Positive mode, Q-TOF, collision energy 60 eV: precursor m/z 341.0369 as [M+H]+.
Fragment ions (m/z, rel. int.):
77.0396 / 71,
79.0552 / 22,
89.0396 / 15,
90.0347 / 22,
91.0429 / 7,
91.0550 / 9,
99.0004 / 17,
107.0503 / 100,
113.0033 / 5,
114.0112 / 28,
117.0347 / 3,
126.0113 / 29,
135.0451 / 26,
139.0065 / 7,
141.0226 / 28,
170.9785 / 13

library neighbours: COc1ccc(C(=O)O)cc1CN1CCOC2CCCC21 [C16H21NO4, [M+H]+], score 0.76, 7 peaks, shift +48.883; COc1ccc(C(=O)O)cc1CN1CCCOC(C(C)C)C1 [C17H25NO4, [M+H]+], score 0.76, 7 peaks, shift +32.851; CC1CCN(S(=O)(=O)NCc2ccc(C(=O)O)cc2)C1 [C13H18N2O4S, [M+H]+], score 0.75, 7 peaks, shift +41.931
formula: C14H13ClN2O4S
fragments: 126.0113 C6H5ClN+; 107.0503 C7H7O+; 77.0396 C6H5+
diagnostic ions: 77.0396 = phenyl
groups: carboxylic acid, sulfonamide, benzene ring, pyridine, aryl chloride
smiles: Cc1cc(C(=O)O)ccc1S(=O)(=O)NCc1cc(Cl)ccn1
